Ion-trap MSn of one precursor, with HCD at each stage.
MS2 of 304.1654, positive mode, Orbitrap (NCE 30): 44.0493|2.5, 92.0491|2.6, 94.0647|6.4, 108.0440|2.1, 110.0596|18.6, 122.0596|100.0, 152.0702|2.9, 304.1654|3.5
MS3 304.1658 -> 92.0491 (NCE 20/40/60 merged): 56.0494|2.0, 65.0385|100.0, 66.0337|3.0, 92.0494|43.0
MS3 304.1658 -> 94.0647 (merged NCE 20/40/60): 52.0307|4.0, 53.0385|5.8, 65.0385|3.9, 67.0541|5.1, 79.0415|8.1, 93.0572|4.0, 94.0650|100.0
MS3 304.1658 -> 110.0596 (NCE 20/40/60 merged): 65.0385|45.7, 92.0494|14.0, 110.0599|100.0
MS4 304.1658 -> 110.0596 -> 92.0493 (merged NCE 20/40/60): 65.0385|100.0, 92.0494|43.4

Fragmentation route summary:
C16H22N3O3+ -(C10H16N2O3)-> C6H6N+
C16H22N3O3+ -(C10H14N2O3)-> C6H8N+
C16H22N3O3+ -(C10H14N2O2)-> C6H8NO+ -(H2O)-> C6H6N+
Precursor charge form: [M+H]+
Deduce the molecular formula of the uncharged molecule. C16H21N3O3
Translate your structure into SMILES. COc1ncccc1CN(C)C(=O)CCc1c(C)noc1C
Common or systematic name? 3-(3,5-DIMETHYL-1,2-OXAZOL-4-YL)-N-[(2-METHOXYPYRIDIN-3-YL)METHYL]-N-METHYLPROPANAMIDE
